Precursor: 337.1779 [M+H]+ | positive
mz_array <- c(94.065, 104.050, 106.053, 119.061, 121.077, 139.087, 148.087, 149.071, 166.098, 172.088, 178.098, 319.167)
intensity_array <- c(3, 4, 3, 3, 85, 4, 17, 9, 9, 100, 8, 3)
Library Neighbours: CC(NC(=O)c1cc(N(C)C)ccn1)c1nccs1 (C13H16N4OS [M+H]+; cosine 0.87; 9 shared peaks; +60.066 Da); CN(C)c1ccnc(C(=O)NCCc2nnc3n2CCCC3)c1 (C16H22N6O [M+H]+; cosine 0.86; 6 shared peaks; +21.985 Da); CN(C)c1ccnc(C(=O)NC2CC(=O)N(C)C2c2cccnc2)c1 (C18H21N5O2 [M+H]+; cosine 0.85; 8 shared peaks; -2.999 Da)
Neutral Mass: 336.1699
Candidate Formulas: C10H22ClFN10 (+1.4 ppm), C18H20N6O (+2.3 ppm), C17H24N2O5 (+6.3 ppm), C12H25ClN6O3 (+8.8 ppm); 39 CHNOPSFCl formulas within 10 ppm
Formula: C18H20N6O
Fragments: 172.088 C10H10N3+; 148.087 C8H10N3+; 121.077 C7H9N2+
Smiles: CN(C)c1ccnc(C(=O)NCCc2nc(-c3ccccc3)n[nH]2)c1
Name: 4-(dimethylamino)-N-[2-(3-phenyl-1H-1,2,4-triazol-5-yl)ethyl]pyridine-2-carboxamide
Instrument: Bruker timsTOF Pro 2
Collision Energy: 40 eV
Ccs: 180.2
